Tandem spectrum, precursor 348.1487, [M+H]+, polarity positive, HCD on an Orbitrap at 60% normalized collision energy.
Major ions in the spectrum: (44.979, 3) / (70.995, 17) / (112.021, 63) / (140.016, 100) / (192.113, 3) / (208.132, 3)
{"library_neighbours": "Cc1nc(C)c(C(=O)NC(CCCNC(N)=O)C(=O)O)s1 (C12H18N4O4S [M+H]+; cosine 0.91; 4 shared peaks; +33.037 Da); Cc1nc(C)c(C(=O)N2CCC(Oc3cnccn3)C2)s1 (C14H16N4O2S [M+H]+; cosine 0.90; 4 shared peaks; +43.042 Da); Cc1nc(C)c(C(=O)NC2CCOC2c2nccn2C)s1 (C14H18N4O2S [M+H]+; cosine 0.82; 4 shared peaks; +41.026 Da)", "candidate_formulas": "C16H21N5O2S (-0.5 ppm), C11H22ClN9S (+2.0 ppm), C10H24Cl2FN7O (+3.1 ppm), C11H25NO11 (-3.9 ppm); 30 CHNOPSFCl formulas within 5 ppm", "formula": "C16H21N5O2S", "smiles": "Cc1cc(CNC(=O)c2sc(C)nc2C)nc(N2CCOCC2)n1"}
